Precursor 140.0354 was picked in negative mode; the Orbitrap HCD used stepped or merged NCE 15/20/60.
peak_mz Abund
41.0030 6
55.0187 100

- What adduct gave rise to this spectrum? [M-H]-
- Formulas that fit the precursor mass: C6H7NO3 (+0.6 ppm), C4H9F2NS (+2.1 ppm)
- Which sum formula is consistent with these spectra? C6H7NO3
- Functional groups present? carboxylic acid
- Propose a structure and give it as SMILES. Cc1noc(C(=O)O)c1C
- Which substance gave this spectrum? 3,4-dimethylisoxazole-5-carboxylic acid
